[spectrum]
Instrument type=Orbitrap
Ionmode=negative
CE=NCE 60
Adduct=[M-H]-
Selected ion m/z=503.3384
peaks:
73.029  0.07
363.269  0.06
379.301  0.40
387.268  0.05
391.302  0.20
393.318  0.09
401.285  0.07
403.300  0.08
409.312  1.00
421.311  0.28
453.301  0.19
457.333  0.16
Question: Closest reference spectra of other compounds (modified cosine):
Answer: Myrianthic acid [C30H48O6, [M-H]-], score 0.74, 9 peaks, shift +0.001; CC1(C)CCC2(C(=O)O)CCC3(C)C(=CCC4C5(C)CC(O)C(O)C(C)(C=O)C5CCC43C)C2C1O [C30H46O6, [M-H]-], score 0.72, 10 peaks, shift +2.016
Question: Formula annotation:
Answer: C30H48O6
Question: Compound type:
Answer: Triterpenoids
Question: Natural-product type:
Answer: Terpenoids; Triterpenoids; Oleanane triterpenoids
Question: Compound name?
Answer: arjungenin
Question: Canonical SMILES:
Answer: CC1(C)CCC2(C(=O)O)CCC3(C)C(=CCC4C5(C)CC(O)C(O)C(C)(CO)C5CCC43C)C2C1O
Question: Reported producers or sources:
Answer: Vochysia divergens, Terminalia engleri, Terminalia chebula and others
